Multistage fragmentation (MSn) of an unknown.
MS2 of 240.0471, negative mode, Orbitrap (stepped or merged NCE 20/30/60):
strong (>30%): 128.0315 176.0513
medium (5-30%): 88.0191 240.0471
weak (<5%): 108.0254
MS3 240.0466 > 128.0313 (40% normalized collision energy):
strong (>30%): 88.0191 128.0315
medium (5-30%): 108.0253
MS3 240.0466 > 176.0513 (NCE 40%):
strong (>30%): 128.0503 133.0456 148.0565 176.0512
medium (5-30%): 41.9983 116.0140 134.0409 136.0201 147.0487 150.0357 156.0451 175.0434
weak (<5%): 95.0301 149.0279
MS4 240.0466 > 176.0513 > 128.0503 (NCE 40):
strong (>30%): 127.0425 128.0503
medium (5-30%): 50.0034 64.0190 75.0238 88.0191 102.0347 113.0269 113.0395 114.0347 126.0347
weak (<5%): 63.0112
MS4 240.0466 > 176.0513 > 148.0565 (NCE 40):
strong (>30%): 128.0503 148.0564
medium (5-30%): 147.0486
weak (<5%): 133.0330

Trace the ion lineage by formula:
C11H8F2NO3- -(C5H4O3)-> C6H4F2N-
C11H8F2NO3- -(CHFO2)-> C10H7FNO- -(CHFO)-> C9H6N-
C11H8F2NO3- -(CHFO2)-> C10H7FNO- -(CO)-> C9H7FN-
Adduct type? [M-H]-. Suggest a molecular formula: C11H9F2NO3. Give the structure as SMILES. O=C(O)C1(C(=O)Nc2c(F)cccc2F)CC1.
